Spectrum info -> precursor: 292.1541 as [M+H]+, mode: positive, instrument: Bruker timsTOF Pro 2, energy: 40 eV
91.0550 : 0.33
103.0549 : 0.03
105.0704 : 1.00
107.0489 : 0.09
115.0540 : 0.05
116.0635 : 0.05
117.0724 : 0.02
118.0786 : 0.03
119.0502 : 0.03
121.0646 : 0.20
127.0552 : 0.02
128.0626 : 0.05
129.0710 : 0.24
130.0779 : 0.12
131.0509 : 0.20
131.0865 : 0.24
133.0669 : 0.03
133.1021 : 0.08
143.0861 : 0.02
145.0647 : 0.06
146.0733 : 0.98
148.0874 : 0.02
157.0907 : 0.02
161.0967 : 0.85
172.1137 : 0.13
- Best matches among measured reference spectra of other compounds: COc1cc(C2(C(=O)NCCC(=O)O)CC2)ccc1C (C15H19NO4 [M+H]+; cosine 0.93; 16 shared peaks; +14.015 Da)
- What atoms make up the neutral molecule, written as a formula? C16H21NO4
- Major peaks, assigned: 161.0967 C11H13O+; 146.0733 C10H10O+; 105.0704 C8H9+
- Which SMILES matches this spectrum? COc1cc(C2(C(=O)N(C)C(C)C(=O)O)CC2)ccc1C
- What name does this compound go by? 2-{1-[1-(3-methoxy-4-methylphenyl)cyclopropyl]-N-methylformamido}propanoic acid
